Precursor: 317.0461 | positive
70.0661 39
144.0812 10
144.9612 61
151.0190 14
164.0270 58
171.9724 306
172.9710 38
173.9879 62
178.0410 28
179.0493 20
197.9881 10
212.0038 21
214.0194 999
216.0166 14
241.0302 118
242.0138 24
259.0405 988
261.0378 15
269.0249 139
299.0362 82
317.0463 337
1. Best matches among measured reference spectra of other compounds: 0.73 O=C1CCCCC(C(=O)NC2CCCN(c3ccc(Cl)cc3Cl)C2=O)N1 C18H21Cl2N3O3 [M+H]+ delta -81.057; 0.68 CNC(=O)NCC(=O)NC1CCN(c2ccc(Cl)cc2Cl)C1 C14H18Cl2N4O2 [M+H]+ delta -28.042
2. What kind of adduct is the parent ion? [M+H]+
3. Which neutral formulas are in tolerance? C13H14Cl2N2O3 (+2.1 ppm), C11H13ClN4O3S (-2.7 ppm), C11H10ClF5N2O (-4.3 ppm), C14H6F2N4O3 (-6.2 ppm); 88 CHNOPSFCl formulas within 10 ppm
4. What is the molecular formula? C13H14Cl2N2O3
5. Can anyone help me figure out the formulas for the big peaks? 299.0362 C13H13Cl2N2O2+, 269.0249 C12H11Cl2N2O+, 259.0405 C11H13Cl2N2O+, 241.0302 C11H11Cl2N2+, 214.0194 C10H10Cl2N+, 173.9879 C7H6Cl2N+, 171.9724 C7H4Cl2N+, 144.9612 C6H3Cl2+
6. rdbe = 7
7. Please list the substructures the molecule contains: amide, lactam, alcohol, benzene ring, aryl chloride
8. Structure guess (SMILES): O=C(CO)NC1CCCN(c2ccc(Cl)cc2Cl)C1=O
9. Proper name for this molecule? N-[1-(2,4-dichlorophenyl)-2-oxopiperidin-3-yl]-2-hydroxyacetamide
10. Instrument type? Bruker timsTOF Pro 2
11. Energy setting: stepped 20/40/60 eV
12. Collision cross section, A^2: 168.1
